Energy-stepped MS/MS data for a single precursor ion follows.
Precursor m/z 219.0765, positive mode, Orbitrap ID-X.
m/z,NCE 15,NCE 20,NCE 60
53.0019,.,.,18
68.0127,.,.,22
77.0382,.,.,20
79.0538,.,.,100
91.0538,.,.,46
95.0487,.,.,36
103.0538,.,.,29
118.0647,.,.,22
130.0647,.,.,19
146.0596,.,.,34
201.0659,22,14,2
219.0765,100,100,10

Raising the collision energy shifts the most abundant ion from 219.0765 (C11H11N2O3+) to 79.0538 (C6H7+).
ADDUCT: [M+H]+
FRAGMENTS: 201.0659 C11H9N2O2+, 91.0538 C7H7+, 79.0538 C6H7+, 77.0382 C6H5+, 68.0127 C3H2NO+
FORMULA: C11H10N2O3
SMILES: Cc1ccc(-n2[nH]c(C(=O)O)cc2=O)cc1
